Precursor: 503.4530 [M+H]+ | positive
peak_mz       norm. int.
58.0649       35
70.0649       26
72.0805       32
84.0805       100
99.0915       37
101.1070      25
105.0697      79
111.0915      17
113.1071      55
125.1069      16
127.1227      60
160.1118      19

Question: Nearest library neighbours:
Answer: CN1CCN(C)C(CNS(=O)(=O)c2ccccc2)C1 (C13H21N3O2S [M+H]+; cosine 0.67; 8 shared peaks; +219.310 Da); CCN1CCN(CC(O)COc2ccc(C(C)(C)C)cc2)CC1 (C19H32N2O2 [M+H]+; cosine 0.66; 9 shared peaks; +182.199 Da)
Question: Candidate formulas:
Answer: C27H58N4O4 (-0.2 ppm), C28H59FN4S (+2.5 ppm), C28H54N8 (-2.8 ppm), C30H57F3N2 (-3.3 ppm)
Question: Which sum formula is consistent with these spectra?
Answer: C28H54N8
Question: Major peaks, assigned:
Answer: 105.0697 C8H9+
Question: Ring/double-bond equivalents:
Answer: 6
Question: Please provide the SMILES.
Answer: c1cc(CN2CCCNCCNCCCNCC2)ccc1CN1CCCNCCNCCCNCC1
Question: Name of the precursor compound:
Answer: Plerixafor
Question: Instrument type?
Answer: Orbitrap ID-X
Question: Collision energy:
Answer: 60% (normalized)
